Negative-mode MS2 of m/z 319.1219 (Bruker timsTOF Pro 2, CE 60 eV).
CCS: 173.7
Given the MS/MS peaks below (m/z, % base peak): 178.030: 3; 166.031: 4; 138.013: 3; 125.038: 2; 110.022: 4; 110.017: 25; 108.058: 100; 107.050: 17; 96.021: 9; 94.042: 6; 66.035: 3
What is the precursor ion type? [M-H]-
Formula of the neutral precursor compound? C15H17FN4O3
Assigned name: 3-fluoro-4-methoxy-N-{[(2R,5S)-5-(1H-1,2,4-triazol-5-yl)oxolan-2-yl]methyl}benzamide
Tentative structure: COc1ccc(C(=O)NCC2CCC(c3ncn[nH]3)O2)cc1F
